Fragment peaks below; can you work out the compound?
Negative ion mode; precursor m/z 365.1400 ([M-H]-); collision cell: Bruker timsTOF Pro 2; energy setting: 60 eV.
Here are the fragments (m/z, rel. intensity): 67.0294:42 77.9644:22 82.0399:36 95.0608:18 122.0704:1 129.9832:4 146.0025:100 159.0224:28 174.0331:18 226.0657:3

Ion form [M-H]-; neutral M computed as 365.1400 + 1.0073 = 366.1473.
Within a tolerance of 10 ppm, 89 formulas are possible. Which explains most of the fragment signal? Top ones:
C15H22N6O3S -0.4 ppm, 100%
C11H26F3N4O2PS +1.8 ppm, 97%
C12H20F2N6O5 +2.6 ppm, 92%
C10H22F4N6O2S +3.2 ppm, 97%
C12H23FN6O4S -3.5 ppm, 100%
Tie-break: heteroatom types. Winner C15H22N6O3S (-0.4 ppm, RDBE 8); runner-up C12H23FN6O4S needs more element kinds.
Main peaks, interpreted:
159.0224 C5H7N2O2S-, loss of C10H14N4O
146.0025 C3H4N3O2S-, loss of C12H17N3O
82.0399 C3H4N3-, loss of C12H17N3O3S
77.9644 NO2S-, loss of C15H21N5O
67.0294 C3H3N2-, loss of C12H18N4O3S
Rough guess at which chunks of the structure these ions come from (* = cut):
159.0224 *S(=O)(=O)c1cncn1CC
146.0025 *NS(=O)(=O)c1cncn1*
77.9644 *NS(*)(=O)=O
In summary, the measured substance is O=C1C(NS(=O)(=O)c2cncn2CC)CCCN1c1ccnn1CC, of composition C15H22N6O3S.
